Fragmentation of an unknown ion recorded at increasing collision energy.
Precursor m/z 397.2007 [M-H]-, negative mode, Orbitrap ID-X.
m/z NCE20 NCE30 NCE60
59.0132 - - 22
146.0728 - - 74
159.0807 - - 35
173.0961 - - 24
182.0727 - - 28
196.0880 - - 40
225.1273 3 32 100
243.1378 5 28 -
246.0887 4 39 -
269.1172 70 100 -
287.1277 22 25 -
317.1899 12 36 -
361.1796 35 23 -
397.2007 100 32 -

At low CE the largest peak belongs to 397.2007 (C24H29O5-); by high CE, 225.1273 (C16H17O-) is largest.
fragments	361.1796 C24H25O3-, 317.1899 C23H25O-, 287.1277 C17H19O4-, 269.1172 C17H17O3-, 246.0887 C14H14O4-, 243.1378 C16H19O2-, 225.1273 C16H17O-, 196.0880 C14H12O-
formula	C24H30O5
class	Fatty alcohols
name	beraprost
smiles	CC#CCC(C)C(O)C=CC1C(O)CC2Oc3c(CCCC(=O)O)cccc3C21
